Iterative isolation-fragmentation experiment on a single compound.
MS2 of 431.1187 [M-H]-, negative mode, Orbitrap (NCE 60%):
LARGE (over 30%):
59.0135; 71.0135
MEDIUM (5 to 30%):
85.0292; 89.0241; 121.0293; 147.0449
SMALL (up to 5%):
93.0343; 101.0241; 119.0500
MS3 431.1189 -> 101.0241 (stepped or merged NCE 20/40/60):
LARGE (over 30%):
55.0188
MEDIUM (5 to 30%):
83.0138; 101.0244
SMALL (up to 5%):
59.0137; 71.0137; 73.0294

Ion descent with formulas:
C18H23O12- -(C14H18O9)-> C4H5O3-
{"formula": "C18H24O12", "np_class": "Terpenoids > Monoterpenoids", "smiles": "CC(=O)OCC1=CC(O)C2C(C(=O)O)=COC(OC3OC(CO)C(O)C(O)C3O)C12", "name": "Asperulosidic acid", "reported_from": "Morinda citrifolia, Morinda elliptica, Morinda coreia, Galium mollugo and 21 more"}
